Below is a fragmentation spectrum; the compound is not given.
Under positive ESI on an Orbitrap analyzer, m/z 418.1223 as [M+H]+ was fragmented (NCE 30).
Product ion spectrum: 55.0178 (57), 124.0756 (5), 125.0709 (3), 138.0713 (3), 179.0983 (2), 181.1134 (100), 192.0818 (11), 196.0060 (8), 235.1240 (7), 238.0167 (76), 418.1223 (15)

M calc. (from [M+H]+): 418.1223 - 1.0073 = 417.1150 Da
100 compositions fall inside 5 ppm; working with C20H20FN3O4S (-2.0 ppm; RDBE 12).
The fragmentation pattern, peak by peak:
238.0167 C10H8NO4S+, loss of C10H13FN2
235.1240 C13H16FN2O+, loss of C7H5NO3S
196.0060 C8H6NO3S+, loss of C12H15FN2O
192.0818 C11H11FNO+, loss of C9H10N2O3S
181.1134 C10H14FN2+, loss of C10H7NO4S
124.0756 C7H10NO+, loss of C13H11FN2O3S
55.0178 C3H3O+, loss of C17H18FN3O3S
Record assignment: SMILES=O=C(CCN1C(=O)c2ccccc2S1(=O)=O)N1CCN(c2ccccc2F)CC1; formula=C20H20FN3O4S
